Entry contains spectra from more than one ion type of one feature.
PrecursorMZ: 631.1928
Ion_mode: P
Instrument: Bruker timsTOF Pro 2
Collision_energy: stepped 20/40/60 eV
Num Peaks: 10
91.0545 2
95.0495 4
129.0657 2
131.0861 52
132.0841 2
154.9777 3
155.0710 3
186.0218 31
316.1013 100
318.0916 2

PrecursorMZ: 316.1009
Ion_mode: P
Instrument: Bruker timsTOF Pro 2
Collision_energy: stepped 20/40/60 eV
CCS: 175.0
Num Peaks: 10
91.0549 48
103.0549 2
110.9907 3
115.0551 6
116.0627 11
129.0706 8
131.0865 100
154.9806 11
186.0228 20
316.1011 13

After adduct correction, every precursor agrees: 315.0928 from 631.1928 as [2M+H]+; 315.0936 from 316.1009 as [M+H]+.
Which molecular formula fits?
C17H17NO3S
Annotate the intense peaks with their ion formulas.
from the [M+H]+ precursor, 186.0228 C7H8NO3S+; 154.9806 C6H3O3S+; 131.0865 C10H11+; 116.0627 C9H8+; 91.0549 C7H7+
Canonical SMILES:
CN(C(=O)c1ccc(C(=O)O)s1)C1CCc2ccccc2C1
